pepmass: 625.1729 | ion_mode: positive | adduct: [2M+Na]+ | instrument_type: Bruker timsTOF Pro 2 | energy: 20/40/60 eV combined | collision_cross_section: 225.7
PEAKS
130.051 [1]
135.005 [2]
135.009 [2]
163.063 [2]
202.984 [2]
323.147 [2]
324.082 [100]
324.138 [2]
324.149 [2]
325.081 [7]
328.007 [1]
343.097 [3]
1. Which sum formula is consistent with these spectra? C14H14F3NO3
2. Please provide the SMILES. CC(NC(=O)C1CC1C(=O)O)c1ccc(C(F)(F)F)cc1
